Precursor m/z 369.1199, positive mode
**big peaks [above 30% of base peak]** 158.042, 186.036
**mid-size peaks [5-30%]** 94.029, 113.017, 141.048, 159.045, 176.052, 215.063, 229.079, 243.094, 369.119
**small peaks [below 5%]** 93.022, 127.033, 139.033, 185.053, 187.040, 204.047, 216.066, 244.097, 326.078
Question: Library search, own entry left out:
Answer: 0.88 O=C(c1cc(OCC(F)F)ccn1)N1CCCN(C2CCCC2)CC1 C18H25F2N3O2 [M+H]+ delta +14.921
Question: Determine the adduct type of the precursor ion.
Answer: [M+H]+
Question: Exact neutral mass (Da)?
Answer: 368.1119
Question: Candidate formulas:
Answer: C14H12F4N8 (+1.4 ppm), C16H18F2N4O2S (+2.1 ppm), C19H17FN4OS (+5.2 ppm), C15H26ClO6P (-8.0 ppm); 126 CHNOPSFCl formulas within 10 ppm
Question: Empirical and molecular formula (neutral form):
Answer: C16H18F2N4O2S
Question: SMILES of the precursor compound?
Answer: O=C(c1cccc(OCC(F)F)n1)N1CCCN(c2nccs2)CC1
Question: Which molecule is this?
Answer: 1-[6-(2,2-difluoroethoxy)pyridine-2-carbonyl]-4-(1,3-thiazol-2-yl)-1,4-diazepane
Question: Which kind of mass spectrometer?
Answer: Bruker timsTOF Pro 2
Question: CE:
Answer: 40 eV
Question: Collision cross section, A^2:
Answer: 174.0
